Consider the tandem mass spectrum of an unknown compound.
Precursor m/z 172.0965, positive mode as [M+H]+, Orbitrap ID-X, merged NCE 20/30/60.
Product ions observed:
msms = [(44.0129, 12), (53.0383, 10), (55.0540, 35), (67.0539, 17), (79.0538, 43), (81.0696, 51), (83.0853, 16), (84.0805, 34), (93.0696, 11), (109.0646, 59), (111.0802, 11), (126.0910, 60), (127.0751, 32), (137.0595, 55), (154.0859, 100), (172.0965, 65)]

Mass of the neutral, [M+H]+ basis: 172.0965 - 1.0073 = 171.0892 Da
Lone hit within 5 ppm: C8H13NO3; error -1.9 ppm; RDBE 3.
What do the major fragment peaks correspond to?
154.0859 C8H12NO2+, loss of water (H2O)
137.0595 C8H9O2+, loss of H5NO
127.0751 C7H11O2+, loss of formamide (or NH3 + CO) (CH3NO)
126.0910 C7H12NO+, loss of formic acid (or H2O + CO) (CH2O2)
109.0646 C7H9O+, loss of CH5NO2
84.0805 C5H10N+, loss of C3H4O3
81.0696 C6H9+, loss of C2H5NO3
79.0538 C6H7+, loss of C2H7NO3
55.0540 C4H7+, loss of C4H7NO3
Fragment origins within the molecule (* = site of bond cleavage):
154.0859 *C(=O)CCC1(C)CCC(=O)N1
127.0751 *CCC(*)(C)CCC(=O)O
126.0910 *CCC1(C)CCC(=O)N1
Result: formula C8H13NO3, SMILES C(CC(=O)O)C1(C)CCC(=O)N1
